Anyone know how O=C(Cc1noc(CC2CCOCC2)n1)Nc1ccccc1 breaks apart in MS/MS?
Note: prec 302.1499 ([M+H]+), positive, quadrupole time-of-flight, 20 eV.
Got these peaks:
[83.050,22] "C5H7O+"
[94.066,49] "C6H8N+"
[101.072,3]
[120.045,4] "C7H6NO+"
[127.076,12]
[159.056,6] "C9H7N2O+"
[176.083,100] "C9H10N3O+"
[181.098,3] "C9H13N2O2+"
[183.113,9] "C9H15N2O2+"
[209.093,24] "C10H13N2O3+"
[284.140,50] "C16H18N3O2+"
[302.151,99] "C16H20N3O3+"
